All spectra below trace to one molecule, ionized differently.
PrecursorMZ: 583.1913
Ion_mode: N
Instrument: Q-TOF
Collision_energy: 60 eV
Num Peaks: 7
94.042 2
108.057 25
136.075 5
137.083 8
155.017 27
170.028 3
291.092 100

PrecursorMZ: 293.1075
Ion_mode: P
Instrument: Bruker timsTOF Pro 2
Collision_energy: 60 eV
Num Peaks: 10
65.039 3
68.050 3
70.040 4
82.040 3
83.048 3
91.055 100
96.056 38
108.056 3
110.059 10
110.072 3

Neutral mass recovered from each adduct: 292.0993 from 583.1913 as [2M-H]-; 292.1002 from 293.1075 as [M+H]+.
formula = C13H16N4O2S
fragments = from the [2M-H]- precursor, 291.092 C13H15N4O2S-, 155.017 C7H7O2S-, 137.083 C6H9N4-, 108.057 C5H6N3-
smiles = Cc1ccc(S(=O)(=O)N2CCC(c3nnc[nH]3)C2)cc1
name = 3-[1-(4-methylbenzenesulfonyl)pyrrolidin-3-yl]-4H-1,2,4-triazole
